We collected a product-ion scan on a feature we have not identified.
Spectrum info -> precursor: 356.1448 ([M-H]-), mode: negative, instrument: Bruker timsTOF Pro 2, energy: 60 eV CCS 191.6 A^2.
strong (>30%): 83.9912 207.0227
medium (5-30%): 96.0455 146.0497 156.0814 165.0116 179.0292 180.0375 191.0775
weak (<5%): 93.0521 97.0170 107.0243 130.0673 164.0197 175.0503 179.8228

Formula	C19H23N3O2S
Groups	amide, lactam, benzene ring, thiazole
Smiles	Cc1cccc(N2CC(C(=O)NC(C)(C)c3nccs3)CC2=O)c1C
